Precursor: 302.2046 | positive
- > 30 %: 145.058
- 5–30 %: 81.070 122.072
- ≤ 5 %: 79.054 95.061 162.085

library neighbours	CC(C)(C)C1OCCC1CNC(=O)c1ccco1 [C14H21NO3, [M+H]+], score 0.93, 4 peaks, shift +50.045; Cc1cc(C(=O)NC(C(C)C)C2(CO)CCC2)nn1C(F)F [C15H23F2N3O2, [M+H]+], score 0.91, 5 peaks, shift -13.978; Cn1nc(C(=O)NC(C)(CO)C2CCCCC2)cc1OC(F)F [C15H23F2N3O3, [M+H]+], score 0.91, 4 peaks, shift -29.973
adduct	[M+H]+
formula	C15H25F2N3O
groups	alcohol, secondary amine, pyrazole
smiles	c1(CNC(C(C)C)C2(CO)CCC2)cn(C)nc1C(F)F
instrument	Bruker timsTOF Pro 2
collision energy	40 eV
ccs	166.6
